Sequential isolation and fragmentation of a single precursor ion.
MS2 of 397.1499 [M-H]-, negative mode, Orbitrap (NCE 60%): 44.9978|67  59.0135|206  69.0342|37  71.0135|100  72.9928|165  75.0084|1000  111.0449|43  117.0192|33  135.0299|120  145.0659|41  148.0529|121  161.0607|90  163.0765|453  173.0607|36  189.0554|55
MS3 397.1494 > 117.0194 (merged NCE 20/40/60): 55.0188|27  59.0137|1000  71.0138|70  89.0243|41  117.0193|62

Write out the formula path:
C19H25O9- -(C15H20O5)-> C4H5O4-
1. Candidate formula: C19H26O9
2. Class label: Sesquiterpenoids
3. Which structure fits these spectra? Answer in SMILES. C=C(COC(=O)C(O)C(O)CO)C12OC1C1(C)C(=CC2=O)C(O)C(O)CC1C
